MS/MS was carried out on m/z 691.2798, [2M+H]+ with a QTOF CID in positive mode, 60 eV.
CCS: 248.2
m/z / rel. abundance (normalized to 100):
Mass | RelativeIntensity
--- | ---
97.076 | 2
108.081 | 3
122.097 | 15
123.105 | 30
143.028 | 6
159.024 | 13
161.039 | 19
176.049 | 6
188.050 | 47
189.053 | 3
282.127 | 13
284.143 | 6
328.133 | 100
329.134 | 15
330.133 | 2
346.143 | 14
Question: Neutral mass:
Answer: 345.1358
Question: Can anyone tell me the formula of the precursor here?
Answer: C28H47N6O10S2+
Question: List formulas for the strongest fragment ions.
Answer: 346.143 C14H24N3O5S+, 328.133 C14H22N3O4S+, 282.127 C13H20N3O2S+, 123.105 C8H13N+, 122.097 C8H12N+
Question: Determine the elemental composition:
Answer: C14H23N3O5S
Question: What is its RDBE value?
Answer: 5
Question: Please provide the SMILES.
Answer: Cc1nc(S(=O)(=O)N2CCC(O)(C(C)(C)C(=O)O)CC2)cn1C
